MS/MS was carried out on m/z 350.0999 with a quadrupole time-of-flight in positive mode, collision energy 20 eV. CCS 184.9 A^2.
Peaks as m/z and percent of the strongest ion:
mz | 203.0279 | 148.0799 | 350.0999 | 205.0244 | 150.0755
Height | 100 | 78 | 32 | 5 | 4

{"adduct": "[M+H]+", "neutral_mass": "349.0919", "precursor_ion": "C16H20N3O2S2+", "formula": "C16H19N3O2S2", "rdbe": "9", "smiles": "CC1(C)CN(C(=O)Nc2cc(-c3ccccc3)ns2)CCS1=O"}
